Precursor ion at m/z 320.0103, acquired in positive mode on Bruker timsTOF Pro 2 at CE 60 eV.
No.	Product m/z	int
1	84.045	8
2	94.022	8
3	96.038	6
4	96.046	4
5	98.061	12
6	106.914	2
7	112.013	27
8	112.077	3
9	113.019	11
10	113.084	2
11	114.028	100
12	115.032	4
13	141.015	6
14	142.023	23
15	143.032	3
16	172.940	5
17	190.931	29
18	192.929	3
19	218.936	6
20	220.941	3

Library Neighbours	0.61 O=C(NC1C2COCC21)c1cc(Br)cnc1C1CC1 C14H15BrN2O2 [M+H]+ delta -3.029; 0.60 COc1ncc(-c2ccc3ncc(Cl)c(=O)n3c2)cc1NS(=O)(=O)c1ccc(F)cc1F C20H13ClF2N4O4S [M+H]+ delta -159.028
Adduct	[M+H]+
Neutral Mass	319.0019
Formula	C12H12BrF2NO2
Fragments	190.931 C6H2BrF2+, 142.023 C7H4F2O+, 114.028 C6H4F2+, 112.013 C6H2F2+, 98.061 C5H8NO+
Smiles	C(=O)(COc1c(F)cc(F)cc1Br)NCC1CC1
Name	2-(2-bromo-4,6-difluorophenoxy)-N-(cyclopropylmethyl)acetamide
